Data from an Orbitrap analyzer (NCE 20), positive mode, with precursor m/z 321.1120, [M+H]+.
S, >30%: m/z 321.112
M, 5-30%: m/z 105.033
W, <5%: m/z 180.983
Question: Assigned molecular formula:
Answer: C20H16O4
Question: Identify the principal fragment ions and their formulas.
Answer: 105.033 C7H5O+
Question: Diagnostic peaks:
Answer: 105.033 = benzoyl
Question: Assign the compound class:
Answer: Phenylpropanoids and polyketides / Coumarins and derivatives
Question: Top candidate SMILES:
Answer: O=C(Oc1ccc2c3c(c(=O)oc2c1)CCCC3)c1ccccc1
